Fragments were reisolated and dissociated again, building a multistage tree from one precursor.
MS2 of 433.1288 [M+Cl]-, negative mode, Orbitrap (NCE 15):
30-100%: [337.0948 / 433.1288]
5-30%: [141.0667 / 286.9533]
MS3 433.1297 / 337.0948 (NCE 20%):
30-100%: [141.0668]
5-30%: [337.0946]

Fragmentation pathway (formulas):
C19H27Cl2N2O5-, minus C3H9ClO gives C16H18ClN2O4-
formula: C19H27ClN2O5
smiles: COC(=O)CC(NC(=O)C(NC(=O)OC(C)C)C(C)C)c1ccc(Cl)cc1
name: (S,S)-Valifenalate
